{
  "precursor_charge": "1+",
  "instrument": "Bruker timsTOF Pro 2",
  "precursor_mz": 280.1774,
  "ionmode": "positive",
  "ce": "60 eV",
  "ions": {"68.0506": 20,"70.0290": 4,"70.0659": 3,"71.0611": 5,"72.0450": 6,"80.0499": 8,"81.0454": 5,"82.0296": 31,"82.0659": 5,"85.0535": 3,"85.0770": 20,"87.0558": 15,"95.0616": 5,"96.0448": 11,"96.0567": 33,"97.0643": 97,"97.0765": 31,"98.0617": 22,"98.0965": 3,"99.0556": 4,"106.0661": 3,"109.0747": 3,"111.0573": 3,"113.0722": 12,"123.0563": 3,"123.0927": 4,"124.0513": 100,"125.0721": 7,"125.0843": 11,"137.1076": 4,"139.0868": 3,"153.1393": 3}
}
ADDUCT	[M+H]+
NEUTRAL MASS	279.1695
FRAGMENTS	124.0513 C5H6N3O+, 97.0643 C6H9O+, 96.0567 C4H6N3+
FORMULA	C13H21N5O2
GROUPS	amide; lactam; piperazine
SMILES	CC(C)CC1C(=O)NCCN1C(=O)Cc1cnnn1C
NAME	4-[2-(1-methyl-1H-1,2,3-triazol-5-yl)acetyl]-3-(2-methylpropyl)piperazin-2-one
